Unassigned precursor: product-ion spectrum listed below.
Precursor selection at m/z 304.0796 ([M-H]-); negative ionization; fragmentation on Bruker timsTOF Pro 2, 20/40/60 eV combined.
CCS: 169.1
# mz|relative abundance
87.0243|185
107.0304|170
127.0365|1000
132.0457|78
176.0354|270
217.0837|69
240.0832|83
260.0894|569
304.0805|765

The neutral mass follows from [M-H]- as 304.0796 + 1.0073 = 305.0869 Da.
With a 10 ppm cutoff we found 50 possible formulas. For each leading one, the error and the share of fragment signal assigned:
C7H15F3N5O3P +1.4 ppm, 85%
C16H13F2NO3 +1.7 ppm, 100%
C13H14F3NO4 -2.0 ppm, 70%
C14H15F4NS +2.4 ppm, 70%
C10H15N3O8 +3.2 ppm, 76%
Formula C16H13F2NO3 matches the most product ion signal (+1.7 ppm, 10 rings plus double bonds).
Going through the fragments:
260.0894 C15H12F2NO-, loss of carbon dioxide (CO2)
240.0832 C15H11FNO-, loss of CHFO2
176.0354 C9H6NO3-, loss of C7H6F2
132.0457 C8H6NO-, loss of C8H6F2O2
127.0365 C7H5F2-, loss of C9H7NO3
107.0304 C7H4F-, loss of C9H8FNO3
87.0243 C7H3-, loss of C9H9F2NO3
Assign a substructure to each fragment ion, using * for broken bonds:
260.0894 *c1cccc(CNC(=O)Cc2ccc(F)c(F)c2)c1
176.0354 *C(=O)NCc1cccc(C(=O)O)c1
127.0365 *Cc1ccc(F)c(F)c1
87.0243 *Cc1cccc(*)c1
Confirmed: O=C(Cc1ccc(F)c(F)c1)NCc1cccc(C(=O)O)c1 (C16H13F2NO3).
